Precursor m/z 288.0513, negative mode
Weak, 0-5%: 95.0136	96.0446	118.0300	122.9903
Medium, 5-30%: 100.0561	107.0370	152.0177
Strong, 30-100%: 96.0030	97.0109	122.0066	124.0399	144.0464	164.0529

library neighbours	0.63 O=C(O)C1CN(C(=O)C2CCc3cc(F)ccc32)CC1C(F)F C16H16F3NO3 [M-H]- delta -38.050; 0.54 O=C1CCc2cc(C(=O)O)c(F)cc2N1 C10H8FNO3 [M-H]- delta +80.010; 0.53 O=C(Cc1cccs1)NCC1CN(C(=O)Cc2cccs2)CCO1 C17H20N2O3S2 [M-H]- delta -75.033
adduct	[M-H]-
formula	C12H13F2NO3S
rdbe	6
smiles	O=C(O)C1CN(C(=O)Cc2cccs2)CC1C(F)F
instrument	Bruker timsTOF Pro 2
collision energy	40 eV
ccs	165.1
